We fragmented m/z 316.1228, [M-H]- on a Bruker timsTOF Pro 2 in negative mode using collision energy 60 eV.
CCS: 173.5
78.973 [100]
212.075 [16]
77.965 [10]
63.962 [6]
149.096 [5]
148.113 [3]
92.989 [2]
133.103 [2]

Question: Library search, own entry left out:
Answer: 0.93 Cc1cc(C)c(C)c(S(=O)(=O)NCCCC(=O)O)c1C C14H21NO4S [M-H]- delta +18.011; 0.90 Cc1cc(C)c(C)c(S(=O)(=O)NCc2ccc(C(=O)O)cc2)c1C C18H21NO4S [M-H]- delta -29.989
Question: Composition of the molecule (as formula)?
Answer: C14H23NO5S
Question: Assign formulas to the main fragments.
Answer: 212.075 C10H14NO2S-, 78.973 HNO2S-, 77.965 NO2S-, 63.962 O2S-
Question: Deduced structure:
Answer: Cc1cc(C)c(C)c(S(=O)(=O)NCC(O)(CO)CO)c1C
Question: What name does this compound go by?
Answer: 2-[(2,3,5,6-tetramethylbenzenesulfonamido)methyl]propane-1,2,3-triol
